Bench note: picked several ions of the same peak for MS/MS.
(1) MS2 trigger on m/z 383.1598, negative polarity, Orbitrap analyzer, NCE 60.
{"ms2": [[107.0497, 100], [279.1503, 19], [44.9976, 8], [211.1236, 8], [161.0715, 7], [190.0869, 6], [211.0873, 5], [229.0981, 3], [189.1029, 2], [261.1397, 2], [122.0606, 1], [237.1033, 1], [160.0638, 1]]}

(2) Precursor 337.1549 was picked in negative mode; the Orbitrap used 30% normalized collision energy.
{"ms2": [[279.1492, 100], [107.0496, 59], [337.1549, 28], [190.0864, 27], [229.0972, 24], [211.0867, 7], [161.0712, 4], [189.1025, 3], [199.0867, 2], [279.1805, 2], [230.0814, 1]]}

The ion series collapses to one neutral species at 338.1616 from 383.1598 as [M+HCOO]-; 338.1622 from 337.1549 as [M-H]-.
1. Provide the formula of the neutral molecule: C20H22N2O3
2. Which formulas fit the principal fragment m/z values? from the [M-H]- precursor, 279.1492 C18H19N2O-; 229.0972 C13H13N2O2-; 211.0867 C13H11N2O-; 161.0712 C9H9N2O-; 107.0496 C7H7O-
3. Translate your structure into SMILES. Cc1ccc(NC(=O)COc2ccccc2C)cc1NC(=O)C1CC1
